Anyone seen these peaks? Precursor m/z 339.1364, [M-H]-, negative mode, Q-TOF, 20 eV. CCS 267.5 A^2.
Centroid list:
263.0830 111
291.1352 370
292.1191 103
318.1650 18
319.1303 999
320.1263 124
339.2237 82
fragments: 319.1303 C17H15N6O-, 292.1191 C16H14N5O-, 291.1352 C16H15N6-, 263.0830 C14H9N5O-
neutral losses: FH (hydrogen fluoride) to 319.1303
formula: C17H17FN6O
name: 6-fluoro-7-[2-(5-methyl-1H-1,2,4-triazol-3-yl)piperidine-1-carbonyl]quinoxaline
smiles: c1c(C(=O)N2CCCCC2c2n[nH]c(C)n2)c(F)cc2nccnc12
